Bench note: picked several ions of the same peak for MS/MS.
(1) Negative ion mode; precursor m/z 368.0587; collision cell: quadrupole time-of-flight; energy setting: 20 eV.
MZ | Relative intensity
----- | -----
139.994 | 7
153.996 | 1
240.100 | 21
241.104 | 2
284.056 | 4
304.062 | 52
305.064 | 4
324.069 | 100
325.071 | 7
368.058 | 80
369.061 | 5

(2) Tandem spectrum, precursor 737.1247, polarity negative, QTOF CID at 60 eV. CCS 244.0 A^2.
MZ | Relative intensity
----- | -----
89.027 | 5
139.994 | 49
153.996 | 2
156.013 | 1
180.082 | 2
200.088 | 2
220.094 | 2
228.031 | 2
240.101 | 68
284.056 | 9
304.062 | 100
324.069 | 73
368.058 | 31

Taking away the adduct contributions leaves 369.0660 from 368.0587 as [M-H]-, 369.0660 from 737.1247 as [2M-H]-.
- Assigned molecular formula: C14H15F4NO4S
- Major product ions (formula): from the [M-H]- precursor, 324.069 C13H14F4NO2S-; 304.062 C13H13F3NO2S-; 284.056 C13H12F2NO2S-; 139.994 C6H4O2S-
- Which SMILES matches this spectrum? O=C(O)c1ccc(S(=O)(=O)NC2CCCCC2C(F)(F)F)c(F)c1
